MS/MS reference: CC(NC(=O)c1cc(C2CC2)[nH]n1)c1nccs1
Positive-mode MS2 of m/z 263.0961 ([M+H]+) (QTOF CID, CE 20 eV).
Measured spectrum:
msms <- data.frame(peak_mz = c(112.0222, 135.0561, 152.0827, 178.0980, 246.0702, 263.0970),
  y = c(100, 38, 23, 3, 2, 17))
